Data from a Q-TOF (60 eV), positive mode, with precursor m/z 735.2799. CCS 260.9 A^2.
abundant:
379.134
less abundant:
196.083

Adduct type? [2M+Na]+
Elemental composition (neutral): C19H18F2N4O
Any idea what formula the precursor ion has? C38H36F4N8NaO2+
